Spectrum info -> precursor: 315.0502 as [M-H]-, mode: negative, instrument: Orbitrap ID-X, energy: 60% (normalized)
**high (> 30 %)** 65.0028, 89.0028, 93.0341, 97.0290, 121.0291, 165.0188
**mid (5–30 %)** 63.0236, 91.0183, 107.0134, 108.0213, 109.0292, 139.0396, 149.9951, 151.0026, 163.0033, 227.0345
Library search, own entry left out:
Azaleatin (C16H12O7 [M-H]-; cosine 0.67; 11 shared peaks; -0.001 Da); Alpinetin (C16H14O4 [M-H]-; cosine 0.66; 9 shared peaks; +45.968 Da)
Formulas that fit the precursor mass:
C10H5FN10O2 (-2.0 ppm), C16H12O7 (-2.6 ppm), C12H20Cl2FO2P (+4.0 ppm), C18H6F2N4 (+4.5 ppm); 42 CHNOPSFCl formulas within 5 ppm
Elemental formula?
C16H12O7
Assign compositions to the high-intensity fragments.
165.0188 C8H5O4-, 93.0341 C6H5O-, 89.0028 C6HO-
Biosynthetic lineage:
Shikimates and Phenylpropanoids; Flavonoids; Flavonols
SMILES:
c12cc(OC)cc(O)c1c(=O)c(O)c(-c1ccc(O)c(O)c1)o2
Substance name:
Rhamnetin
